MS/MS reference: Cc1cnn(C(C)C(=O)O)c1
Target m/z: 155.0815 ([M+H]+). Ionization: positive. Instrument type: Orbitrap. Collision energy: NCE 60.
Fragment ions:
41.039 (15) C3H5+
42.034 (51)
45.034 (5) C2H5O+
54.034 (30)
55.054 (17)
56.050 (35)
65.039 (9)
66.034 (5) C4H4N+
67.042 (34)
68.050 (31)
69.045 (5) C3H5N2+
80.050 (11) C5H6N+
81.045 (8) C4H5N2+
82.065 (26)
83.061 (63) C4H7N2+
109.076 (100) C6H9N2+
